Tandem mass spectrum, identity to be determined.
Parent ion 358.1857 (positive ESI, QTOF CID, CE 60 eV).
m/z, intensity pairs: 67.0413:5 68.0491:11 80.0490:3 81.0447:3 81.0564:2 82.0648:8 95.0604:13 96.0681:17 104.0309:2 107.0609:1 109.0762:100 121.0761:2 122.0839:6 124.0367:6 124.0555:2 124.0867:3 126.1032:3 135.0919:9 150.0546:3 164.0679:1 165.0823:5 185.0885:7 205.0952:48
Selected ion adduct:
[M+H]+
Neutral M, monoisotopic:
357.1776
Any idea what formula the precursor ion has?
C16H23F3N5O+
Annotated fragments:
205.0952 C9H12F3N2+; 135.0919 C8H11N2+; 109.0762 C6H9N2+; 95.0604 C5H7N2+; 68.0491 C4H6N+
Formula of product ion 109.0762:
C6H9N2+
Interpret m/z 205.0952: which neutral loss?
C7H11N3O
Give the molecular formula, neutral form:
C16H22F3N5O
Unsaturation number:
7
Which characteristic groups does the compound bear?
amide; imidazole; pyrazole; trifluoromethyl
Give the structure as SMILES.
Cc1nn(CC(F)(F)F)c(C)c1C(C)C(=O)NCCc1cncn1C
